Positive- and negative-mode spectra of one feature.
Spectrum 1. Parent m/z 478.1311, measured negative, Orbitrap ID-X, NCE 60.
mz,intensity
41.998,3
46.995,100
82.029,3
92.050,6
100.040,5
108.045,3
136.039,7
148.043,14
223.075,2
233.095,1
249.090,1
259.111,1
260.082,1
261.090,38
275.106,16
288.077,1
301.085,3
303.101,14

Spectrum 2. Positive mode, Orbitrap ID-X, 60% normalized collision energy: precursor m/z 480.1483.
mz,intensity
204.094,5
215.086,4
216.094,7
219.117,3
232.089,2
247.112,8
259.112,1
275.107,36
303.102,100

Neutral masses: 479.1384 from 478.1311 as [M-H]-; 479.1410 from 480.1483 as [M+H]+.
{"formula": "C26H25NO6S", "fragments": "from the [M-H]- precursor, 303.101 C20H15O3-, 275.106 C19H15O2-, 261.090 C18H13O2-, 148.043 C5H10NO2S-, 46.995 CH3S-", "smiles": "CSCCC(NC(=O)Cc1c(C)c2cc3c(-c4ccc(C)cc4)coc3cc2oc1=O)C(=O)O", "name": "EiM07-29218"}
